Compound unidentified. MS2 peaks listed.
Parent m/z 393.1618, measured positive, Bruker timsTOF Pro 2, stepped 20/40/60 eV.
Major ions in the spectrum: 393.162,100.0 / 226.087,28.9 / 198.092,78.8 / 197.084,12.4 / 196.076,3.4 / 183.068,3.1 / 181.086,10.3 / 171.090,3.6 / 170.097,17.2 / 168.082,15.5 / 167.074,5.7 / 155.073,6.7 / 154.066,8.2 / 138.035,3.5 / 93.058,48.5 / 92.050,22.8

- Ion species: [M+H]+
- From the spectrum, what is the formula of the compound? C23H21FN2O3
- Suggested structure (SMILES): CC1CN(C(=O)Cc2cccc(OCc3cccnc3)c2)c2ccc(F)cc2O1
